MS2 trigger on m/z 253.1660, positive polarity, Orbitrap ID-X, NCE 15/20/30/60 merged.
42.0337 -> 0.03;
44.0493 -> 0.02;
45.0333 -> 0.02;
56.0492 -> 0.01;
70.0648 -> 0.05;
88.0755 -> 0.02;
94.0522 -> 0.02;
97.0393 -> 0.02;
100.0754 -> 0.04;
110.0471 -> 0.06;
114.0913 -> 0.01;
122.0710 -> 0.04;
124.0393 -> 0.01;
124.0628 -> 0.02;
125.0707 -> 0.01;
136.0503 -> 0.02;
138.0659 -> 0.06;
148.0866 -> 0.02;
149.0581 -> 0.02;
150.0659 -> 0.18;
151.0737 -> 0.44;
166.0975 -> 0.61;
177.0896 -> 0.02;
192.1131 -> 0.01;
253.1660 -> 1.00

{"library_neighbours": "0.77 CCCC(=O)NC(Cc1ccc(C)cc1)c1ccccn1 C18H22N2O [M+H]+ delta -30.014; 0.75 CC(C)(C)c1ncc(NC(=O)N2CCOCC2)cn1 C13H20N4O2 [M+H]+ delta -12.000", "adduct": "[M+H]+", "neutral_mass": "252.1586", "candidate_formulas": "C12H20N4O2 (+0.4 ppm), C7H21ClN8 (+3.8 ppm), C9H21FN4O3 (-4.1 ppm)", "formula": "C12H20N4O2", "smiles": "COc1c(C)ncnc1N1CCN(CCO)CC1"}
